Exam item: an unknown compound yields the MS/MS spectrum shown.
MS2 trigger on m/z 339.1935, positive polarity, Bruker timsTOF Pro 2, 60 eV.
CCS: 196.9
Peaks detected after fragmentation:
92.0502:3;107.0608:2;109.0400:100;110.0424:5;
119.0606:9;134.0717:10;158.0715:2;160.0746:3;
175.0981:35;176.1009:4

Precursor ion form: [M+H]+
Neutral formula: C18H22N6O
Deduced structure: Cc1cc(C(=O)Nc2cccc(-c3ncn(C)n3)c2)nn1C(C)(C)C
